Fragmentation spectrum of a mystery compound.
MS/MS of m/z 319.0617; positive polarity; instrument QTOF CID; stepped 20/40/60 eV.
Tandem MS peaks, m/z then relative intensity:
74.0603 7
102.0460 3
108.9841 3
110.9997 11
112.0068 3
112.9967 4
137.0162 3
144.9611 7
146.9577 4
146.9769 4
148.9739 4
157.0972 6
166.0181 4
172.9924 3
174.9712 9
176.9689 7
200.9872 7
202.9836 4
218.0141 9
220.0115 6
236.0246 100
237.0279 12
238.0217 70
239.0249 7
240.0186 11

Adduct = [M+H]+
Formula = C13H16Cl2N2O3
Groups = alcohol, urea, benzene ring, aryl chloride
Smiles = OC(CNC(=O)NCC=C)COc1cccc(Cl)c1Cl
